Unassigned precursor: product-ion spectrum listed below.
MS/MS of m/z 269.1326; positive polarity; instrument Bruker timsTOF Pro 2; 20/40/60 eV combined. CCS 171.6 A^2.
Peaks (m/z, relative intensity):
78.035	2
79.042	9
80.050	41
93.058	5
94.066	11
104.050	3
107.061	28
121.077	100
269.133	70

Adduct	[M+H]+
Formula	C13H20N2O2S
Smiles	CN(Cc1ccncc1)S(=O)(=O)CCC1CCC1
